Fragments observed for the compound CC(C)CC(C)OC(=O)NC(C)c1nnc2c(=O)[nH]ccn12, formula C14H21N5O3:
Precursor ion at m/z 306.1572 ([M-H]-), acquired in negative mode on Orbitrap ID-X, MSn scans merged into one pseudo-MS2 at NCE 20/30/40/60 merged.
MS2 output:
41.9984 10 CNO-
65.0144 3
108.0204 66
135.0312 10 C5H3N4O-
161.0468 100 C7H5N4O-
178.0735 50 C7H8N5O-
204.0521 8 C8H6N5O2-
306.1564 6 C14H20N5O3-
